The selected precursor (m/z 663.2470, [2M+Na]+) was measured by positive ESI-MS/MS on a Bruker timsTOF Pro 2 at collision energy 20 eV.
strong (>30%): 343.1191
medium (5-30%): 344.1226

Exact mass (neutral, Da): 320.1292
Molecular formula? C17H21ClN2O2
